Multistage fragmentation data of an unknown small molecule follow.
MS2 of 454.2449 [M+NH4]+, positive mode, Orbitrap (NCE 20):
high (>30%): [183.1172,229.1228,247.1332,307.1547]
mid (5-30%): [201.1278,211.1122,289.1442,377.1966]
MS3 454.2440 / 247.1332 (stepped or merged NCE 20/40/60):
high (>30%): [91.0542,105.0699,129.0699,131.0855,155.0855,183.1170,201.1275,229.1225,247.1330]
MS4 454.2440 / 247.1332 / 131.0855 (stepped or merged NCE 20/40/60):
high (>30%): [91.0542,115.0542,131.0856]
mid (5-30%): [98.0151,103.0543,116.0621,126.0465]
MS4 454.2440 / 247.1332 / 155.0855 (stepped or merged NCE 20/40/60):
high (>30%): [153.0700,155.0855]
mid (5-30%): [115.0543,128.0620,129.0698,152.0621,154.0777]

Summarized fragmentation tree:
C23H36NO8+, minus C8H17NO5 gives C15H19O3+, minus C5H8O3 gives C10H11+
1. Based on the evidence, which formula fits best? C23H32O8
2. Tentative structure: C=C1C(=O)OC2CC(COC(=O)C(C)C)=C(C(C)CCCOC(C)=O)C(OC(C)=O)C12
